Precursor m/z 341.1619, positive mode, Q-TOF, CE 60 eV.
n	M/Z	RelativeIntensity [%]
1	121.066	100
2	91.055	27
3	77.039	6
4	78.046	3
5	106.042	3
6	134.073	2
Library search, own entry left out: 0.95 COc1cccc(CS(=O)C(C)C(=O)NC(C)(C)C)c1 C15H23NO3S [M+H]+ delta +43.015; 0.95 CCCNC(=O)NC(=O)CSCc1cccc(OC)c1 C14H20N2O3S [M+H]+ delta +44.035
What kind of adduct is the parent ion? [M+H]+
Chemical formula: C18H20N4O3
Characteristic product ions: 77.039 = phenyl
Suggested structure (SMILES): c1(Cc2noc(C)n2)noc(C2(c3cccc(OC)c3)CCCC2)n1
Compound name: 5-[1-(3-methoxyphenyl)cyclopentyl]-3-[(5-methyl-1,2,4-oxadiazol-3-yl)methyl]-1,2,4-oxadiazole
